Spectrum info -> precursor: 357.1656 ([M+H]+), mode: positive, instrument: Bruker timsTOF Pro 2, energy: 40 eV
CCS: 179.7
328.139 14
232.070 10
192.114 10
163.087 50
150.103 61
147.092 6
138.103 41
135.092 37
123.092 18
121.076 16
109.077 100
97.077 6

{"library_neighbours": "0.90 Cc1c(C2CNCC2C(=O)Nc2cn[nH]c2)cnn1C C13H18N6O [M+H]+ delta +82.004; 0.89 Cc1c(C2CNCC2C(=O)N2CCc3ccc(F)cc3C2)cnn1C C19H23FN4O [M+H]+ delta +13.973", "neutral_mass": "356.1572", "candidate_formulas": "C15H19F3N6O (+3.0 ppm), C9H22ClFN10O2 (-4.6 ppm), C17H28ClF3S (+8.7 ppm); 67 CHNOPSFCl formulas within 10 ppm", "formula": "C15H19F3N6O", "fragments": "328.139 C14H17F3N5O+, 163.087 C9H11N2O+, 150.103 C8H12N3+, 138.103 C7H12N3+, 135.092 C8H11N2+, 123.092 C7H11N2+, 121.076 C7H9N2+, 109.077 C6H9N2+", "rdbe": "8", "smiles": "N(C(=O)C1CNCC1c1cnn(C)c1C)c1cnn(CC(F)(F)F)c1"}
